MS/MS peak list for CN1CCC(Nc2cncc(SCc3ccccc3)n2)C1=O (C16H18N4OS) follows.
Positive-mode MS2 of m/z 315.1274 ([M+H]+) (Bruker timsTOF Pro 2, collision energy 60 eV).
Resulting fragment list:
83.9914	40
84.0568	20
84.9992	27
91.0554	999	C7H7+
101.0178	23
111.0023	21	C4H3N2S+
112.0101	173	C4H4N2S+
120.0566	28	C6H6N3+
128.0283	114	C4H6N3S+
130.0660	25
152.0285	97	C6H6N3S+
154.0440	27	C6H8N3S+
Collision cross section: 179.9
